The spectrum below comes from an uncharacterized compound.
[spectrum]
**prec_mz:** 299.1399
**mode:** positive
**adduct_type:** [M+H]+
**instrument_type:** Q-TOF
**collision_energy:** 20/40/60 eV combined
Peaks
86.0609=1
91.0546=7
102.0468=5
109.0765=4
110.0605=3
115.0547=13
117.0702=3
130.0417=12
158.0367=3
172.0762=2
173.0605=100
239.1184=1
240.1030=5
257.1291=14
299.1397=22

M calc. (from [M+H]+): 299.1399 - 1.0073 = 298.1326 Da
Of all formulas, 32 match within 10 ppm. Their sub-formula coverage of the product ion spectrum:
C10H18N8OS +0.7 ppm, 96%
C17H18N2O3 +3.0 ppm, 99%
C12H19ClN6O +5.8 ppm, 96%
C11H19N6O2P +6.4 ppm, 99%
C10H15FN8O2 +8.1 ppm, 99%
Result: C17H18N2O3 (+3.0 ppm, RDBE 10). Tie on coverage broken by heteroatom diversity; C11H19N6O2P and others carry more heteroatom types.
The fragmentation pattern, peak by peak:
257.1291 C15H17N2O2+, loss of C2H2O
173.0605 C11H9O2+, loss of C6H10N2O
130.0417 C9H6O+, loss of C8H13N2O2
115.0547 C9H7+, loss of C8H12N2O3
91.0546 C7H7+, loss of C10H12N2O3; benzyl/tropylium
Proposed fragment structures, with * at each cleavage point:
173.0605 *C(=O)c1coc2ccc(CC)cc12
130.0417 *Cc1ccc2occ(*)c2c1
The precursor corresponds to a C17H18N2O3 species with structure c1c(CC)ccc2occ(C(=O)NCc3oc(C)nc3C)c12.
